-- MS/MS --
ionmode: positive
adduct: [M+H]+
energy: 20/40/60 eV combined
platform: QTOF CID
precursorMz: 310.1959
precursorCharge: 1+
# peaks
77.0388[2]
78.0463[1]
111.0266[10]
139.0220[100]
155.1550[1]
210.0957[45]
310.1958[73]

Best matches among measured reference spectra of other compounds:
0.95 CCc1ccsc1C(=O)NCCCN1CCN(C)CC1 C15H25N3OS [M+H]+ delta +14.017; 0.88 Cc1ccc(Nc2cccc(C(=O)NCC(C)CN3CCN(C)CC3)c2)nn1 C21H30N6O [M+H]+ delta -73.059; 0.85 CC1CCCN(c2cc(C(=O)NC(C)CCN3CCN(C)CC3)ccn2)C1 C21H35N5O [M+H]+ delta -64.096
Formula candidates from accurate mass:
C11H22F3N7 (-0.8 ppm), C16H27N3OS (+3.7 ppm), C13H25F2N3O3 (+7.2 ppm); 17 CHNOPSFCl formulas within 10 ppm
Molecular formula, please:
C16H27N3OS
Major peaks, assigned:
210.0957 C11H16NOS+; 139.0220 C7H7OS+; 111.0266 C6H7S+
Total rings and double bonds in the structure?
5
Q: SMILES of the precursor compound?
Cc1cc(C(=O)NCC(C)CN2CCN(C)CC2)c(C)s1
